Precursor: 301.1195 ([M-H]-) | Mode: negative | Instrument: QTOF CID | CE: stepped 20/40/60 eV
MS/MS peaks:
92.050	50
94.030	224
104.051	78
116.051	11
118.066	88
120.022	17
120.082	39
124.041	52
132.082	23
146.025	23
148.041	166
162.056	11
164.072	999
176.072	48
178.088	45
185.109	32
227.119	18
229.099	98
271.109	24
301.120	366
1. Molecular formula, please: C16H18N2O4
2. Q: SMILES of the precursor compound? CCN(Cc1noc2c1COCC2)c1cccc(C(=O)O)c1
